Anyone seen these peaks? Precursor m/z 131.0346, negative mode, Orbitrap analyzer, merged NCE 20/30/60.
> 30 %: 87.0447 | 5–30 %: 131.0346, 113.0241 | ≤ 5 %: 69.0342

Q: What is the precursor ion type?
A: [M-H]-
Q: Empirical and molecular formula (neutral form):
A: C5H8O4
Q: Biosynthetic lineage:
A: Fatty acids; Fatty Acids and Conjugates
Q: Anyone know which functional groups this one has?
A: carboxylic acid
Q: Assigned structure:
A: C(=O)(O)CC(C)C(=O)O
Q: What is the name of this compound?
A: 2-Methylsuccinic acid
